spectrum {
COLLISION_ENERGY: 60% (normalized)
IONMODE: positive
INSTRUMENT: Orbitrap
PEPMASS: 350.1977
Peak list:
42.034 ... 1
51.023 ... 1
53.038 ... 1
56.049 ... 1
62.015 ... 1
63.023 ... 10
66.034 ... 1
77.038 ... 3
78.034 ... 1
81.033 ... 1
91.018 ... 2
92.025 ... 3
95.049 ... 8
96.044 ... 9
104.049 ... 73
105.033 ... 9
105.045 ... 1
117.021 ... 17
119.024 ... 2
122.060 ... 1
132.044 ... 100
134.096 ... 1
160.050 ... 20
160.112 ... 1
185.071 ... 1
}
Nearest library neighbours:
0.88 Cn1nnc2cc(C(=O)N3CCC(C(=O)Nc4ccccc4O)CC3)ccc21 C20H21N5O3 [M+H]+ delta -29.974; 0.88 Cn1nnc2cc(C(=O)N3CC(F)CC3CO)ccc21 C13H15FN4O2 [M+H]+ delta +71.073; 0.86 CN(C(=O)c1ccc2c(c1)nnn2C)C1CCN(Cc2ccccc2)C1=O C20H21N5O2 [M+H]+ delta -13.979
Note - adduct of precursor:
[M+H]+
Monoisotopic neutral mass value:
349.1903
Formula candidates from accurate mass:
C20H23N5O (+0.5 ppm), C20H31NS2 (+1.8 ppm), C19H28ClN3O (-4.8 ppm); 15 CHNOPSFCl formulas within 5 ppm
What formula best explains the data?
C20H23N5O
Peak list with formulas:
160.050 C8H6N3O+, 105.033 C7H5O+, 104.049 C7H6N+
Enter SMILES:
Cn1nnc2cc(C(=O)N3CCN(c4cccc(C)c4C)CC3)ccc21
